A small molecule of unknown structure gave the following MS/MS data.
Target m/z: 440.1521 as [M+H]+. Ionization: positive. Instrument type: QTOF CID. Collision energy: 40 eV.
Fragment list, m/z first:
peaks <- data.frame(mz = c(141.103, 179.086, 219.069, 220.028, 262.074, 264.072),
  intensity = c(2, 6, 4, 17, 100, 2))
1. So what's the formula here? C19H26ClN5O3S
2. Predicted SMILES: Clc1ccccc1-n1ncc(NC(=O)N2CCC(S(=O)(=O)NCC)C2)c1C(C)C
